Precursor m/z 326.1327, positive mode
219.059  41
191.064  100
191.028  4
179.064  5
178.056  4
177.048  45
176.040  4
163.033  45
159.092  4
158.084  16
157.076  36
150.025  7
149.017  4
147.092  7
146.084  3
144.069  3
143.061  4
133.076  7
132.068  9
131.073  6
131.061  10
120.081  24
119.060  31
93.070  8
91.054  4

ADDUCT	[M+H]+
NEUTRAL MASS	325.1249
CANDIDATE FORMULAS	C18H19N3OS (+1.7 ppm), C15H20FN3O2S (-1.9 ppm), C8H17F2N9OS (+2.9 ppm); 21 CHNOPSFCl formulas within 5 ppm
FORMULA	C18H19N3OS
FRAGMENTS	219.059 C11H11N2OS+; 191.064 C10H11N2S+; 177.048 C9H9N2S+; 163.033 C8H7N2S+; 119.060 C7H7N2+
SMILES	CCn1c(SCC(=O)Nc2ccc(C)cc2)nc2ccccc21
INSTRUMENT	Orbitrap ID-X
COLLISION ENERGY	NCE 60%
